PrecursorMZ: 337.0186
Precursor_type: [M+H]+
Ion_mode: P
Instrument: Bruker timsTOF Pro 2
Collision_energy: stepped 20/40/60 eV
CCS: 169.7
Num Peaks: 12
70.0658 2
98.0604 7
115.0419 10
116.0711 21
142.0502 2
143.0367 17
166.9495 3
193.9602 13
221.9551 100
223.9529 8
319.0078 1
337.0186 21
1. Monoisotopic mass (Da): 336.0110
2. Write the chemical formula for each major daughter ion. 221.9551 C9H5BrNO+; 193.9602 C8H5BrN+; 143.0367 C9H5NO+; 116.0711 C5H10NO2+; 115.0419 C8H5N+
3. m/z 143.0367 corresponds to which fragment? C9H5NO+
4. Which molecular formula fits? C14H13BrN2O3
5. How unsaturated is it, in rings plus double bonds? 9
6. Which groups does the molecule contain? carboxylic acid; amide; benzene ring; indole; pyrrolidine; aryl bromide
7. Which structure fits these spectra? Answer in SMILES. O=C(O)C1CCN(C(=O)c2c[nH]c3ccc(Br)cc23)C1
